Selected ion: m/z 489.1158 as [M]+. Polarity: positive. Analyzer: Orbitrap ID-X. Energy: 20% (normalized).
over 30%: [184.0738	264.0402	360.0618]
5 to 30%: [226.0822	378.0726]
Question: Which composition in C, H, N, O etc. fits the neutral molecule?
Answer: C14H27N4O11P2+
Question: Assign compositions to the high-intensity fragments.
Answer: 378.0726 C10H22NO10P2+, 360.0618 C10H20NO9P2+, 226.0822 C9H12N3O4+, 184.0738 C5H15NO4P+
Question: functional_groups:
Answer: alcohol, quaternary ammonium, phosphate, pyrimidine
Question: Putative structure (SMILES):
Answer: c1cn(C2OC(COP(=O)(O)OP(=O)(O)OCC[N+](C)(C)C)C(O)C2O)c(=O)nc1N
Question: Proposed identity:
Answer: CDP-choline
Question: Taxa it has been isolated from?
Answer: Homo sapiens, Caenorhabditis elegans
